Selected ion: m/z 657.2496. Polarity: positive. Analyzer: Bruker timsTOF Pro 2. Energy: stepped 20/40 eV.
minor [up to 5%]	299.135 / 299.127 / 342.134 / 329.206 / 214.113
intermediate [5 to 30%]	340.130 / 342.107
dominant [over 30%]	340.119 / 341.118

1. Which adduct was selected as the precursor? [2M+Na]+
2. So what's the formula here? C15H19N5OS
3. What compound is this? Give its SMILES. C(=O)(NC(C)c1ccc(-n2cncn2)cc1)N1CCSCC1
4. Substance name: N-{1-[4-(1H-1,2,4-triazol-1-yl)phenyl]ethyl}thiomorpholine-4-carboxamide
